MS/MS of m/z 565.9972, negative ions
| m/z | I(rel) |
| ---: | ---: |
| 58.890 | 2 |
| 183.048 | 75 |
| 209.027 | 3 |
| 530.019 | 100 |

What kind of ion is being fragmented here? [M+Cl]-
Candidate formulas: C23H18Cl2F3NO4S (-1.5 ppm), C30H8F3N3O2S (-2.1 ppm), C19H5F4N9O6 (-3.9 ppm), C21H11ClF5N3O6 (+4.0 ppm); 315 CHNOPSFCl formulas within 5 ppm
Identify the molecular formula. C23H18Cl2F3NO4S
Major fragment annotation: 530.019 C23H17Cl2F3NO4S-, 209.027 C10H9O3S-, 183.048 C9H11O2S-
Can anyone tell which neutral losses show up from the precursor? ClH (hydrogen chloride) to 530.019
Candidate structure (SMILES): CCS(=O)(=O)c1ccc(CC(=O)Nc2cc(Cl)c(-c3ccccc3OC(F)(F)F)c(Cl)c2)cc1
MS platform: Orbitrap ID-X
CE: NCE 20
